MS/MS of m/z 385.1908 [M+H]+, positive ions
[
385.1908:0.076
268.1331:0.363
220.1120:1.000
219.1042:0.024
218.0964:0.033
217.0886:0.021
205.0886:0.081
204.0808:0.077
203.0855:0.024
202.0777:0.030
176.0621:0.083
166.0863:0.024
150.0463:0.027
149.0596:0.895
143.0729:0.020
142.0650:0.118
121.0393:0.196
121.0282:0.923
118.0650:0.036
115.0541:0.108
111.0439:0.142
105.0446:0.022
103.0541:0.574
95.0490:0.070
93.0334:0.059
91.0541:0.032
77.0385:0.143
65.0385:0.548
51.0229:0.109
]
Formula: C25H24N2O2
Fragments: 220.1120 C16H14N+; 149.0596 C9H9O2+; 121.0282 C7H5O2+; 103.0541 C8H7+; 65.0385 C5H5+
Diagnostic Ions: 77.0385 = phenyl
Groups: amide; benzene ring; indole
Smiles: CCOc1ccc(C(=O)NCC(c2ccccc2)c2c[nH]c3ccccc23)cc1
Instrument: Orbitrap ID-X, MSn scans merged into one pseudo-MS2
Collision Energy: stepped or merged NCE 15/20/40/60
